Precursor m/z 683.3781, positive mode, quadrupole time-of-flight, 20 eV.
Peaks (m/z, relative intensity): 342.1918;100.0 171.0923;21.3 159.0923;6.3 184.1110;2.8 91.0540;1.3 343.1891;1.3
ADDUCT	[2M+H]+
NEUTRAL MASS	341.1852
FORMULA	C18H23N5O2
GROUPS	lactam; urea; benzene ring; imidazole
SMILES	CC1C(=O)NCCCN1C(=O)NCc1ccc(Cn2ccnc2)cc1
